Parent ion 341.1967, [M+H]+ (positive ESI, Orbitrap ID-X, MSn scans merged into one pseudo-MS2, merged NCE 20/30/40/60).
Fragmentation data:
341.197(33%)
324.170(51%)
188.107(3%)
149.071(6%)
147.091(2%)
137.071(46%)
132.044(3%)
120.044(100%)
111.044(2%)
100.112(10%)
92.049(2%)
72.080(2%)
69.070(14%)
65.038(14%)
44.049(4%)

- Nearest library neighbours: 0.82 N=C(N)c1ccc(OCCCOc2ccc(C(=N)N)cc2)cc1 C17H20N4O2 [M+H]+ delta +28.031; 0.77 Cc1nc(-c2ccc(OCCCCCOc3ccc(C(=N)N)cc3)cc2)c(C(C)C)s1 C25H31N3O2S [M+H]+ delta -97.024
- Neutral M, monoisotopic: 340.1899
- Molecular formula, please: C19H24N4O2
- Any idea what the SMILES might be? c1(OCCCCCOc2ccc(C(=N)N)cc2)ccc(C(=N)N)cc1
- Title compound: pentamidine
